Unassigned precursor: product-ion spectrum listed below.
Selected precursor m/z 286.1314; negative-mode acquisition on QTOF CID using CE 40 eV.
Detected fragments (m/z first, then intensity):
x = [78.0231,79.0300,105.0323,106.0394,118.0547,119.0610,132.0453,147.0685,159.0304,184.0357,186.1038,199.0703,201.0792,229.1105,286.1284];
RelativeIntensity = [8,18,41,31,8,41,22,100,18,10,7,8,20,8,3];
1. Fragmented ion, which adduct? [M-H]-
2. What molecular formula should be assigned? C14H17N5O2
3. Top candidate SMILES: Cc1n[nH]c2ncc(NC(=O)C3CCN(C)C(=O)C3)cc12
